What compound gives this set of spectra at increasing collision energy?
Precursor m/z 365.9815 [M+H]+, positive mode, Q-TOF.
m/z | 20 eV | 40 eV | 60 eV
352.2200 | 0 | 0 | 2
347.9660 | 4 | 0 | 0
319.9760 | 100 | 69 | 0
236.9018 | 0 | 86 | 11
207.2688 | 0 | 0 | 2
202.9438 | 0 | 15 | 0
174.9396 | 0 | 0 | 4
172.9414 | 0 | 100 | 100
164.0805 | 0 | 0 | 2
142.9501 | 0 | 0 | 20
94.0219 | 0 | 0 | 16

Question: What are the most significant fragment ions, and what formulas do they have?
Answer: 319.9760 C11H12BrFNO2S+, 236.9018 C6H3BrFO2S+, 94.0219 C6H3F+
Question: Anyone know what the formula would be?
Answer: C12H13BrFNO4S
Question: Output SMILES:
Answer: C1(C(=O)O)CCCN(S(=O)(=O)c2cccc(Br)c2F)C1
Question: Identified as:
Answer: 1-(3-bromo-2-fluorobenzenesulfonyl)piperidine-3-carboxylic acid
